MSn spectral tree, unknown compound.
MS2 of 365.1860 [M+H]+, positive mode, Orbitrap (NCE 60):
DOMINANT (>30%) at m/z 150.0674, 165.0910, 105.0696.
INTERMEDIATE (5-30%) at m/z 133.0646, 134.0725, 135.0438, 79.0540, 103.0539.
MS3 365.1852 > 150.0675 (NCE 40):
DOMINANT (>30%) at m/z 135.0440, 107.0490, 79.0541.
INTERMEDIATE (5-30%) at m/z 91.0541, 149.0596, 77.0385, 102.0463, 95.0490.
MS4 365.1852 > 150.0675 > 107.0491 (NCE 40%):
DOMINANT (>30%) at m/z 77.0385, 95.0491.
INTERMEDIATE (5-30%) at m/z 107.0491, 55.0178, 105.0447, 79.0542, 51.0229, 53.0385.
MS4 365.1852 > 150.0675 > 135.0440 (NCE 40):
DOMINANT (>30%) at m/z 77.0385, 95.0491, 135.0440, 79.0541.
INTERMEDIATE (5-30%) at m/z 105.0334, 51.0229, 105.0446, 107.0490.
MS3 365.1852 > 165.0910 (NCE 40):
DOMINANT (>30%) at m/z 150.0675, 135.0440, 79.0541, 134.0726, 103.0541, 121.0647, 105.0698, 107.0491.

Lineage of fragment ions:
C22H25N2O3+ -(C13H15N2O)-> C9H10O2+ -(C2H3O)-> C7H7O+
C22H25N2O3+ -(C13H15N2O)-> C9H10O2+ -(CH3)-> C8H7O2+
C22H25N2O3+ -(C12H12N2O)-> C10H13O2+
Formula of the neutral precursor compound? C22H24N2O3. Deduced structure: COc1ccc(CCn2c(C)nc(=O)c(-c3ccccc3)c2C)cc1OC.
